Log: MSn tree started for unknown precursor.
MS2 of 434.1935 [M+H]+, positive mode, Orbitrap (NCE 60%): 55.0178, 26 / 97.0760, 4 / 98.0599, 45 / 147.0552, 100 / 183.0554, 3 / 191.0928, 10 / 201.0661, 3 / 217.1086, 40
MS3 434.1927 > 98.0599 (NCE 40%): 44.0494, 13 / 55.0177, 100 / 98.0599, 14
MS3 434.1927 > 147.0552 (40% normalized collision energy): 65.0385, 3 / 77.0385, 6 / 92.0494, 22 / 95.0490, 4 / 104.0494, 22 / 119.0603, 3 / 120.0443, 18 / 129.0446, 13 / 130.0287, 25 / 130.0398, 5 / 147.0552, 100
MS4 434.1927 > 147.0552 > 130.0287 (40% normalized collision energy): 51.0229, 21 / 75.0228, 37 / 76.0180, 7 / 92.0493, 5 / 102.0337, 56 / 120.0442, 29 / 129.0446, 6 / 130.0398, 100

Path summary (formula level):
C22H24N7O3+ -(C17H16N6O2)-> C5H8NO+
C22H24N7O3+ -(C14H17N5O2)-> C8H7N2O+ -(H3N)-> C8H4NO+
Formula:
C22H23N7O3
Annotated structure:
Cc1cc(C)n(-c2ccc(=O)n(CCNC(=O)CCn3cnc4ccccc4c3=O)n2)n1
